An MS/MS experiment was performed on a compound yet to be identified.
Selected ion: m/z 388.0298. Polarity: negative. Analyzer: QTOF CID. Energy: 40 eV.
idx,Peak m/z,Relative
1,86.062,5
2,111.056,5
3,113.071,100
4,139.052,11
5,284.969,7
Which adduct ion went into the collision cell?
[M+HCOO]-
What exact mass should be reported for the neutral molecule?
343.0332
What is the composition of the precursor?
C14H16BrFN3O4-
Which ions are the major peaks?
284.969 C10H7BrFN2O2-; 139.052 C6H7N2O2-; 113.071 C5H9N2O-; 111.056 C5H7N2O-; 86.062 C4H8NO-
Interpret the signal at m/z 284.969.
C10H7BrFN2O2-
Lost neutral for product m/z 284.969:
C4H9NO2
What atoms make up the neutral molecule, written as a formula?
C13H15BrFN3O2
What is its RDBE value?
7
Structural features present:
amide, urea, benzene ring, aryl fluoride, aryl bromide
Canonical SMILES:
C=CCNC(=O)CNC(=O)NCc1cc(F)cc(Br)c1
